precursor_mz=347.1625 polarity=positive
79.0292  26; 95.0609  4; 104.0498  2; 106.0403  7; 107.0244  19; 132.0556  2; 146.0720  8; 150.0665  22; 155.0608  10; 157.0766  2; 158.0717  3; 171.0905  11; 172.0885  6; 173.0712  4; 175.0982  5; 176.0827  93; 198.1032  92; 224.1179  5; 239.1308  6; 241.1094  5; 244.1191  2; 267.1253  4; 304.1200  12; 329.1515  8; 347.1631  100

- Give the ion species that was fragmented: [M+H]+
- What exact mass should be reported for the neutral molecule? 346.1542
- Candidate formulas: C16H19FN6O2 (-0.4 ppm), C15H29ClF2O2S (+2.1 ppm), C19H18N6O (+2.9 ppm), C15H23F5O3 (-4.4 ppm), C16H28ClN2O2P (-7.1 ppm); 63 CHNOPSFCl formulas within 10 ppm
- What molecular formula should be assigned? C19H18N6O
- Ion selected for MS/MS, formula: C19H19N6O+
- Resolved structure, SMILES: O=C(c1cnccn1)N1CCN(c2ccnc(-c3ccccc3)n2)CC1
- Name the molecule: 2-phenyl-4-[4-(pyrazine-2-carbonyl)piperazin-1-yl]pyrimidine
- Which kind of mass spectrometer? Bruker timsTOF Pro 2
- CE: 40 eV
- Collision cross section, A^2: 188.9
